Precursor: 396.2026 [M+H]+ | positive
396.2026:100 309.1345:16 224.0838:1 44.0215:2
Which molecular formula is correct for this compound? C21H25N5O3
What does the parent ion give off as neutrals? C4H9NO (morpholine) to 309.1345
Name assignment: N-[3-(MORPHOLIN-4-YL)PROPYL]-2-{2-OXO-3-PHENYL-1H,2H,3H-IMIDAZO[4,5-B]PYRIDIN-1-YL}ACETAMIDE
Output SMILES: c1cnc2c(c1)n(CC(=O)NCCCN1CCOCC1)c(=O)n2-c1ccccc1
Instrument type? Orbitrap ID-X
CE: NCE 20
